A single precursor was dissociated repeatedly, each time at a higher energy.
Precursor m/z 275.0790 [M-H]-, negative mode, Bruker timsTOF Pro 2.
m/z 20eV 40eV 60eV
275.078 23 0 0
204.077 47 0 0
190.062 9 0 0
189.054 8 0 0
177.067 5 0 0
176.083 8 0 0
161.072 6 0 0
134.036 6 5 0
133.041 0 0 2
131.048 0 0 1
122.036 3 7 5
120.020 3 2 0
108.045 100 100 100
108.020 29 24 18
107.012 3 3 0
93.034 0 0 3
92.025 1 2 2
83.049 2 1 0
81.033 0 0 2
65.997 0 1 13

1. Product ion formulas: 108.045 C6H6NO-, 108.020 C4H2N3O-, 65.997 C3NO-
2. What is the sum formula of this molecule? C12H12N4O4
3. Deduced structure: O=C(O)Cn1cc(NC(=O)c2cc(C3CC3)on2)cn1
